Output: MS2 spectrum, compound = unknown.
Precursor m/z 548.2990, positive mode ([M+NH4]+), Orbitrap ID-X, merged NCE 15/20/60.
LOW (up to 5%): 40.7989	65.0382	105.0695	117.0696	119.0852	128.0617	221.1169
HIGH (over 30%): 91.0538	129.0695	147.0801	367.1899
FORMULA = C33H38O6
NAME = Glycerol phenylbutyrate
SMILES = O=C(CCCc1ccccc1)OCC(COC(=O)CCCc1ccccc1)OC(=O)CCCc1ccccc1
